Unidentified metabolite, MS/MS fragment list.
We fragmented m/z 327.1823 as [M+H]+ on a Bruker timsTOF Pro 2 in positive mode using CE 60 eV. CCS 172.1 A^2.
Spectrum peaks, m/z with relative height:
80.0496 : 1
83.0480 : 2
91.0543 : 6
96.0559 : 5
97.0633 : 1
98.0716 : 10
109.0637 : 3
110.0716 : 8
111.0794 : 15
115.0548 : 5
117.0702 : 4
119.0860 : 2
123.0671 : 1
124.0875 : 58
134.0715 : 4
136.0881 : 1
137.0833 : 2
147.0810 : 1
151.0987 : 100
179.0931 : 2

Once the [M+H]+ adduct is accounted for, M = 327.1823 - 1.0073 = 326.1750 Da.
Of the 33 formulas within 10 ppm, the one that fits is C18H22N4O2 (+2.3 ppm, RDBE 10).
Sub-formulas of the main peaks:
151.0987 C7H11N4+, loss of C11H12O2
124.0875 C6H10N3+, loss of C12H13NO2
115.0548 C9H7+, loss of C9H16N4O2
110.0716 C5H8N3+, loss of C13H15NO2
98.0716 C4H8N3+, loss of C14H15NO2
96.0559 C4H6N3+, loss of C14H17NO2
91.0543 C7H7+, loss of C11H16N4O2; benzyl/tropylium
Fragment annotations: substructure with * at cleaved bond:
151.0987 *N1CCn2c(CC)nnc2C1
115.0548 *c1ccc2c(c1)CCC2
98.0716 *c1nnc(CC)n1*
96.0559 *c1nnc(CC)n1*
The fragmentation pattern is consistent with CCc1nnc2n1CCN(C(=O)COc1ccc3c(c1)CCC3)C2, formula C18H22N4O2.
